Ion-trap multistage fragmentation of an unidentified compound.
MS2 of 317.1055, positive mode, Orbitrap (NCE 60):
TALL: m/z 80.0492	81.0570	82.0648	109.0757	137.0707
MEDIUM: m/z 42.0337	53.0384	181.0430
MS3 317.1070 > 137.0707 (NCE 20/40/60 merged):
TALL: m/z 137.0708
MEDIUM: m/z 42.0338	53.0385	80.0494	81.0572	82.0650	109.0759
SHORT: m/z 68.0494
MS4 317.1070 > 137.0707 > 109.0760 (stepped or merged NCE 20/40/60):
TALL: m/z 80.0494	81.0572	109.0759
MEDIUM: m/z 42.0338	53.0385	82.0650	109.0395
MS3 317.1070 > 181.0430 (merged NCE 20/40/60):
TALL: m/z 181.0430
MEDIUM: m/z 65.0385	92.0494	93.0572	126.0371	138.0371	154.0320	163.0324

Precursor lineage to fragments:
C15H17N4O2S+ -(C8H8N2OS)-> C7H9N2O+ -(CO)-> C6H9N2+
C15H17N4O2S+ -(C7H8N2O)-> C8H9N2OS+
Adduct	[M+H]+
Formula	C15H16N4O2S
Smiles	COc1ncc(Cn2cnc3sc(C)c(C)c3c2=O)c(C)n1
